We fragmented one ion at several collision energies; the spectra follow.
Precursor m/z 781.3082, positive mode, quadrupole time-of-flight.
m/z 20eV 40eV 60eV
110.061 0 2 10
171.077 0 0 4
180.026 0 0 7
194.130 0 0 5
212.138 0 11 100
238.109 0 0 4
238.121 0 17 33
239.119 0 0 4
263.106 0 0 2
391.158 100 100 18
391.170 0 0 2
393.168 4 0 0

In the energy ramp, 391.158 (C19H21F2N4O3+) starts as the base peak and 212.138 (C10H18N3O2+) ends as it.
{"adduct": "[2M+H]+", "fragments": "391.158 C19H21F2N4O3+; 212.138 C10H18N3O2+", "formula": "C19H20F2N4O3", "smiles": "O=C(c1cc2c(F)c(F)ccc2[nH]1)N1CCC(N2C(=O)OC3CNCC32)CC1"}
